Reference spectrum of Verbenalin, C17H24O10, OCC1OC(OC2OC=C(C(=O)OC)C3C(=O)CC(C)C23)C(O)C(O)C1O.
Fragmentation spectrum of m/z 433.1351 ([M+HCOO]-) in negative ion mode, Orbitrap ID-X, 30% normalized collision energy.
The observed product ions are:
{44.998, 999}  {59.013, 89}  {71.013, 63}  {89.024, 118}  {101.024, 783}  {119.035, 68}  {193.050, 80}  {225.076, 509}  {300.025, 113}  {301.033, 89}
